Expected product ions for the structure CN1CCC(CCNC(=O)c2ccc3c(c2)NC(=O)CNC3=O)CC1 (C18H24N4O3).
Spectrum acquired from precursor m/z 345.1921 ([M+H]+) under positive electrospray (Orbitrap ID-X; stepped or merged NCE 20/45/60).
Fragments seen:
  44.050=0.09 [C2H6N+]
  55.054=0.04 [C4H7+]
  58.065=0.04 [C3H8N+]
  70.065=0.09 [C4H8N+]
  92.049=0.04 [C6H6N+]
  95.085=0.03 [C7H11+]
  98.096=0.03 [C6H12N+]
  110.096=0.03 [C7H12N+]
  118.029=0.05 [C7H4NO+]
  119.060=0.15 [C7H7N2+]
  126.128=0.89 [C8H16N+]
  147.055=0.19 [C8H7N2O+]
  175.050=0.43 [C9H7N2O2+]
  203.045=0.97 [C10H7N2O3+]
  345.192=1.00 [C18H25N4O3+]
